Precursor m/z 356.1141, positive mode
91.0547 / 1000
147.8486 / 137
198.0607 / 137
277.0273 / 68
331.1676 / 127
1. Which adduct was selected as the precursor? [M+Na]+
2. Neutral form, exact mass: 333.1244
3. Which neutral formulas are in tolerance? C17H20ClN3O2 (+1.4 ppm), C11H21F2NO8 (+4.1 ppm), C11H22ClF2N3O4 (-5.4 ppm), C10H23NO11 (-6.7 ppm), C13H24N3O3PS (-8.2 ppm); 57 CHNOPSFCl formulas within 10 ppm
4. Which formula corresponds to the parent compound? C17H20ClN3O2
5. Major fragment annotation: 91.0547 C7H7+
6. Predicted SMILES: O=C(c1ccn(CCOC)n1)N1CCCCc2c(Cl)cccc21
7. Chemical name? 6-chloro-1-[1-(2-methoxyethyl)-1H-pyrazole-3-carbonyl]-2,3,4,5-tetrahydro-1H-1-benzazepine
8. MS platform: Bruker timsTOF Pro 2
9. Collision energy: 60 eV
10. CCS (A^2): 184.0
